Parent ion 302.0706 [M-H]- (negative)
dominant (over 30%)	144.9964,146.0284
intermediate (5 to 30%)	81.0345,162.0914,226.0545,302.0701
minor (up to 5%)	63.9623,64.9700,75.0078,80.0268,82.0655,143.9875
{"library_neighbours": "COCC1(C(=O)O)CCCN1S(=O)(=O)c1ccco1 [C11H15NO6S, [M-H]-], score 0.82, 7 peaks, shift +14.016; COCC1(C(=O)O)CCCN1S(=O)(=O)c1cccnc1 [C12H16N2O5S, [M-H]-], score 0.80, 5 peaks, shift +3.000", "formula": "C12H17NO6S", "precursor_ion": "C12H16NO6S-", "fragments": "226.0545 C10H12NO3S-, 146.0284 C5H8NO2S-, 144.9964 C5H5O3S-", "smiles": "COCC1(C(=O)O)CCCN1S(=O)(=O)c1ccc(C)o1", "name": "2-(methoxymethyl)-1-[(5-methylfuran-2-yl)sulfonyl]pyrrolidine-2-carboxylic acid", "instrument": "Bruker timsTOF Pro 2", "collision_energy": "20 eV", "ccs": "163.6"}
